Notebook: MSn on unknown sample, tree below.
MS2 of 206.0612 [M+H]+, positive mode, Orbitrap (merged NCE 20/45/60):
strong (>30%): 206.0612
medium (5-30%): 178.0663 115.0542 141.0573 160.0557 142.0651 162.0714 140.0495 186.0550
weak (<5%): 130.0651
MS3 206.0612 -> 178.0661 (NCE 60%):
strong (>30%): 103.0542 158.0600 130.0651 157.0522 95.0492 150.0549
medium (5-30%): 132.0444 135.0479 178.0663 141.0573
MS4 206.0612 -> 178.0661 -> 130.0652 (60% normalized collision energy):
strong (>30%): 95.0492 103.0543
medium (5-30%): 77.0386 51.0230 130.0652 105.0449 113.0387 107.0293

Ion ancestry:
C11H9FNO2+ -(CO)-> C10H9FNO+ -(CHFO)-> C9H8N+
{"formula": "C11H8FNO2", "smiles": "Cc1cc(F)c2ncc(C(=O)O)cc2c1"}
